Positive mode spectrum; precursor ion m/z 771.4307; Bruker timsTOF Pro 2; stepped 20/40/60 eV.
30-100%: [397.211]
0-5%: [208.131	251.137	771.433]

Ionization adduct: [2M+Na]+. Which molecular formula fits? C21H30N2O4. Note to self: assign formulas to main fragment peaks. 397.211 C21H30N2NaO4+. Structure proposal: c1(C)c(C)ccc2c1OCC2NC(=O)N1CCC2(CC1)C(O)CC2OCC.
